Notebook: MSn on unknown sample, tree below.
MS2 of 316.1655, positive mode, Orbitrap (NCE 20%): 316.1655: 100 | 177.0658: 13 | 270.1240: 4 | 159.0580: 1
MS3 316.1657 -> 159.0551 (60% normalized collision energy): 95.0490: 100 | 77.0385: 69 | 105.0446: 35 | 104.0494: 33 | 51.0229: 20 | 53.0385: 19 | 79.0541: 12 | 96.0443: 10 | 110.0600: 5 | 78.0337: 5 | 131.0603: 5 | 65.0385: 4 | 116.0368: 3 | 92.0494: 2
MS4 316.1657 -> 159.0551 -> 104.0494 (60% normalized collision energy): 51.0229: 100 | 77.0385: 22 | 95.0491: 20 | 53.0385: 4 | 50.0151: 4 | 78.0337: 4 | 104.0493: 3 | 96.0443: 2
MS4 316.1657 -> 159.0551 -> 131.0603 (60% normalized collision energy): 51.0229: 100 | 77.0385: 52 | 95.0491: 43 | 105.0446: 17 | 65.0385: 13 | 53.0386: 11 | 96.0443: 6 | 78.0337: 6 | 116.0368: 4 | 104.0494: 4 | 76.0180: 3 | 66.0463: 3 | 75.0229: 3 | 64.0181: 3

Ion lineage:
C17H22N3O3+ -(C8H15NO2)-> C9H7N2O+ -(C2HNO)-> C7H6N+
C17H22N3O3+ -(C8H15NO2)-> C9H7N2O+ -(CO)-> C8H7N2+
Fragmented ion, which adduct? [M+H]+. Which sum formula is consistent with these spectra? C17H21N3O3. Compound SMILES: CCOC(=O)C1CCN(C(=O)c2cn3cc(C)ccc3n2)CC1.
